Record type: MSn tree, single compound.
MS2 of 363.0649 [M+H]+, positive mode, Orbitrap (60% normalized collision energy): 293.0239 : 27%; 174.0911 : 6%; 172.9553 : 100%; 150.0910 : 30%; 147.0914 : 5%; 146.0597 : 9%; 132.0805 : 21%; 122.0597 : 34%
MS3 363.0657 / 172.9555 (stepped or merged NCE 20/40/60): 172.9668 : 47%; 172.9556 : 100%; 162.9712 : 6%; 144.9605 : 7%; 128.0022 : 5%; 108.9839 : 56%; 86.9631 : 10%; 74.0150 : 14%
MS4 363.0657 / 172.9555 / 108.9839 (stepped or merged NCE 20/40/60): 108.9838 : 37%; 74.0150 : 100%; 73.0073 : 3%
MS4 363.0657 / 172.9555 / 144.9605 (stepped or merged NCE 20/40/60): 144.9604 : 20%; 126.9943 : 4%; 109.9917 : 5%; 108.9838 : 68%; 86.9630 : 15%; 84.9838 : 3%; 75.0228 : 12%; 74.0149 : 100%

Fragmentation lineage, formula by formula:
C18H17Cl2N2O2+, minus C11H14N2O gives C7H3Cl2O+, minus CHClO gives C6H2Cl+
C18H17Cl2N2O2+, minus C11H14N2O gives C7H3Cl2O+, minus CO gives C6H3Cl2+
{"formula": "C18H16Cl2N2O2", "smiles": "CC(=O)N1CCCc2ccc(NC(=O)c3ccc(Cl)cc3Cl)cc21"}
